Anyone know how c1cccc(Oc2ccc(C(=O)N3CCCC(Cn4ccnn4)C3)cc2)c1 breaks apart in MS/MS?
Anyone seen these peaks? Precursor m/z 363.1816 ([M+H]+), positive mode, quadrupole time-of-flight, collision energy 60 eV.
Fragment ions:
weak [0-5%]: 77.039 [C6H5+] 121.029 [C7H5O2+] 168.058
medium [5-30%]: 169.065 [C12H9O+]
strong [30-100%]: 115.055 141.070 [C11H9+] 197.060 [C13H9O2+]
CCS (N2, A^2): 193.1
